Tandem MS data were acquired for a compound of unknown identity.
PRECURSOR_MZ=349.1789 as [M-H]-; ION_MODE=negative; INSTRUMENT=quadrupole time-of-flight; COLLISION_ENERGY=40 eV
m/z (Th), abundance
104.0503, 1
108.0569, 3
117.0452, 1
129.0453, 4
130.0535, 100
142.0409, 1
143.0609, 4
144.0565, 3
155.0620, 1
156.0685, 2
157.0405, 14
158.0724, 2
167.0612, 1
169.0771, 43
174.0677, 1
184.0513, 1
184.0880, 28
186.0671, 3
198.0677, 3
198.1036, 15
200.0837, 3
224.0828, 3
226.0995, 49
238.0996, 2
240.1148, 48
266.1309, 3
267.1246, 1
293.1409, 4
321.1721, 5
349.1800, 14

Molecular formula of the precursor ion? C19H21N6O-
Which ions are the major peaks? 240.1148 C14H14N3O-; 226.0995 C13H12N3O-; 198.1036 C12H12N3-; 184.0880 C11H10N3-; 157.0405 C9H5N2O-; 143.0609 C9H7N2-; 130.0535 C8H6N2-; 129.0453 C8H5N2-
Interpret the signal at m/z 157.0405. C9H5N2O-
Elemental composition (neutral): C19H22N6O
How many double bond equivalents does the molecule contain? 12
Structure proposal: O=C(Cc1ccc2[nH]ncc2c1)N1CCCC1Cn1cc(C2CC2)nn1
Which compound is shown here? 1-[(2S)-2-[(4-cyclopropyl-1H-1,2,3-triazol-1-yl)methyl]pyrrolidin-1-yl]-2-(1H-indazol-5-yl)ethan-1-one
